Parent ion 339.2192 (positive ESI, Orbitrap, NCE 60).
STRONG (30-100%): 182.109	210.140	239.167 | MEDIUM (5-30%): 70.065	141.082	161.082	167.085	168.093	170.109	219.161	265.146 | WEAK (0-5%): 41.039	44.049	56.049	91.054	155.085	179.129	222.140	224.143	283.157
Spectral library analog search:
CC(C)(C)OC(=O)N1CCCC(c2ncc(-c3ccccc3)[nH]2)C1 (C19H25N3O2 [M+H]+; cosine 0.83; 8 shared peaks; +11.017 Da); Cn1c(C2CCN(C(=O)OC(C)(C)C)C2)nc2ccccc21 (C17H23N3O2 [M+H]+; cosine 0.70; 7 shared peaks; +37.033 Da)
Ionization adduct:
[M+H]+
Provide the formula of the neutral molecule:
C17H27FN4O2
Fragmentation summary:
239.167 C12H20FN4+, 210.140 C11H17FN3+, 182.109 C9H13FN3+
Neutral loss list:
C5H8O2 (a Boc group, as isobutene + CO2) to 239.167
Index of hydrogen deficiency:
6
Which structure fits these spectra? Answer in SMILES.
CC(C)c1ncnc(N(C)CC2CN(C(=O)OC(C)(C)C)C2)c1F
